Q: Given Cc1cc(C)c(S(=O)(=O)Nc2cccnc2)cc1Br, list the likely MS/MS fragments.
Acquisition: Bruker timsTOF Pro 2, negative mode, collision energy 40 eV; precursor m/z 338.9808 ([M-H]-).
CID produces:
s, 30-100%:
78.919, 93.046, 338.980
m, 5-30%:
91.031, 92.038
w, 0-5%:
155.998, 195.095
CCS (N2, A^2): 165.1
